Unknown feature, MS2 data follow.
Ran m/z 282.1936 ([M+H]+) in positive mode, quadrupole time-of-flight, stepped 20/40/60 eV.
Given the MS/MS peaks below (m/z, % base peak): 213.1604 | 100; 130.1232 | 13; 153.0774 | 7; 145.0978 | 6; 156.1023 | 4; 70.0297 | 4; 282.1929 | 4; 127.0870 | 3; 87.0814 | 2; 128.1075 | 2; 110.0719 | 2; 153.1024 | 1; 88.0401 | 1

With [M+H]+ as the ion type, we get M = 282.1936 - 1.0073 = 281.1863.
My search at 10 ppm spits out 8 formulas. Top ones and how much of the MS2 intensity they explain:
C10H24FN5O3 0.0 ppm, 18%
C11H28N3O3P -1.8 ppm, 22%
C13H23N5O2 +4.1 ppm, 100%
C13H23N5O2 accounts for the largest share of fragment intensity and is selected (+4.1 ppm, RDBE 5).
Product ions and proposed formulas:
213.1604 C11H21N2O2+, loss of C2H3N3
156.1023 C8H14NO2+, loss of C5H10N4
153.0774 C6H9N4O+, loss of C7H15NO
145.0978 C6H13N2O2+, loss of C7H11N3
130.1232 C7H16NO+, loss of C6H8N4O
127.0870 C6H11N2O+, loss of C7H13N3O
70.0297 C3H4NO+, loss of C10H20N4O
Taken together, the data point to CCC1(C)CN(C(=O)NC(C)Cn2cncn2)CCO1 (C13H23N5O2).
